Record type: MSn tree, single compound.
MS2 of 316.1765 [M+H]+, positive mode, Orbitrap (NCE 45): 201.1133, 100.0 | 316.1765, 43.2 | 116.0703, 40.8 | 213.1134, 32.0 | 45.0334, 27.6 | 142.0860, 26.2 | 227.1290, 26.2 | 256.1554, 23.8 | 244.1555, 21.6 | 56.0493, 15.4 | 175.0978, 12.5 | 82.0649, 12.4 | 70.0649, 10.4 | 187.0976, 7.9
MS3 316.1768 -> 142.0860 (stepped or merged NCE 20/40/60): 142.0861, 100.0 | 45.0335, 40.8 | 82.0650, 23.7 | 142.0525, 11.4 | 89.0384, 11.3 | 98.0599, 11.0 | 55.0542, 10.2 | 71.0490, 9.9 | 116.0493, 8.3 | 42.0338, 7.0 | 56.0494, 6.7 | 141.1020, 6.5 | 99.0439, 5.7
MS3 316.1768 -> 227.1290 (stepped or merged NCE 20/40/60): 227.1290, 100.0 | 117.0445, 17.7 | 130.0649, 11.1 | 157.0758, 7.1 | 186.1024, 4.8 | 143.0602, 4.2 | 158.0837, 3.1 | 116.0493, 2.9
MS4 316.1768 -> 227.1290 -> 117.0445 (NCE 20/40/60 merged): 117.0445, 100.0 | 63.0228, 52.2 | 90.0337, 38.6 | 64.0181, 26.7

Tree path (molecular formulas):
C16H22N5O2+ -(C9H10N4)-> C7H12NO2+
C16H22N5O2+ -(C3H7NO2)-> C13H15N4+ -(C6H10N2)-> C7H5N2+
- Predicted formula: C16H21N5O2
- SMILES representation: COCC(=O)N1CCN(c2cc(-n3cccc3)nc(C)n2)CC1
